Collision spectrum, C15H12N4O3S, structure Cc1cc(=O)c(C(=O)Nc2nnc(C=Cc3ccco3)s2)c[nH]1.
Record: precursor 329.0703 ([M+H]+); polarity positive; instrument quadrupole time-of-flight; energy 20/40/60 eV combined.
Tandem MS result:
s [above 30% of base peak]: 194.0391, 329.0714, 136.0399 | m [5-30%]: 119.0370, 92.0499, 152.0172, 80.0503, 120.0443, 166.0438, 108.0448, 75.0020 | w [below 5%]: 165.0362, 124.0219
Collision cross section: 177.5
